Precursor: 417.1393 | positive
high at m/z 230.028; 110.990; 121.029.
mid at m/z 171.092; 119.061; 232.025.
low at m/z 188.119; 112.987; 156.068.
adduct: [M+H]+
formula: C23H20N4O2S
smiles: O=C(Nc1ccc(C(=O)N2CCCC2c2nc3ccccc3[nH]2)cc1)c1cccs1
instrument: Bruker timsTOF Pro 2
collision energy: 40 eV
ccs: 211.5
